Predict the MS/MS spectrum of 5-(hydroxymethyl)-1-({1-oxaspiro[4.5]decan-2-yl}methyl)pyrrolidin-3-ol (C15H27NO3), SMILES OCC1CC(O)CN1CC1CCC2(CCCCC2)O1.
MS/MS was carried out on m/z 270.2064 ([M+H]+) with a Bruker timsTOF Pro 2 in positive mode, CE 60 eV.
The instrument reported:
strong (>30%): 77.039 [C6H5+] 91.055 [C7H7+] 79.055 [C6H7+] 108.081 [C7H10N+] 130.087 [C6H12NO2+] 82.066 [C5H8N+] 67.055 [C5H7+] 110.097 [C7H12N+] 94.066 [C6H8N+] 81.071 [C6H9+] 80.050 [C5H6N+] 93.071 [C7H9+]
CCS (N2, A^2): 165.4
